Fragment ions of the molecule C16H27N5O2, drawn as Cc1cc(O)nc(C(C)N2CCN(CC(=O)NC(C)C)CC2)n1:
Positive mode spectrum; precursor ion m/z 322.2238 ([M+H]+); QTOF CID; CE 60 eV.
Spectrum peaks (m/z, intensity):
m/e	70.0656	82.0654	83.0607	97.0767	111.0926	112.1003	125.1080
Height	16	61	19	100	13	55	78
